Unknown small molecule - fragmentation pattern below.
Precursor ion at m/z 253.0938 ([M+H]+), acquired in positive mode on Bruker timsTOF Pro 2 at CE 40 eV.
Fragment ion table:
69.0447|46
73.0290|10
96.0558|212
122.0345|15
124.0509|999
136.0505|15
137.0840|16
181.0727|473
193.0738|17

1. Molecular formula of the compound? C10H12N4O4
2. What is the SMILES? Cn1c(=O)c2c(ncn2CCC(=O)O)n(C)c1=O
